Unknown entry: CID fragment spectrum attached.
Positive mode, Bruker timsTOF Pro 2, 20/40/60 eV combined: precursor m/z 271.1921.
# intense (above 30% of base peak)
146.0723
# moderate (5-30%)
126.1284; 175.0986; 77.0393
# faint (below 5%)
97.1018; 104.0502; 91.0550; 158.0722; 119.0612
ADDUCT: [M+H]+
FORMULA: C16H22N4
SMILES: CCC(NCc1nncn1-c1ccccc1)C1CCC1
